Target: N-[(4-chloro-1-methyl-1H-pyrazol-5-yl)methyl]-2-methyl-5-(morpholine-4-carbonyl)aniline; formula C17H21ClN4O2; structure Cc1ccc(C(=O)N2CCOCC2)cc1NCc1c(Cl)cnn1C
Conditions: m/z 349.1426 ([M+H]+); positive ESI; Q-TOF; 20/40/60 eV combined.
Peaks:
{"data": {"104.050": 2,"105.058": 7,"117.022": 3,"129.022": 57,"133.053": 4,"198.103": 7,"234.080": 4,"262.075": 100,"349.143": 6}}
Ion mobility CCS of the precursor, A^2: 178.4
